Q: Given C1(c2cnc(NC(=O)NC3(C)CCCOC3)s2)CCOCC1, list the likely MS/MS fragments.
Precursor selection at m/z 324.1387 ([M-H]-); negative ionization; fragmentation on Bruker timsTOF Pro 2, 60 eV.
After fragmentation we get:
|Peak|mz|Rel. Int.|
|---|---|---|
|1|65.0150|0.07|
|2|97.9943|1.00|
|3|149.0726|0.07|
|4|183.0592|0.07|
CCS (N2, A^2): 198.7
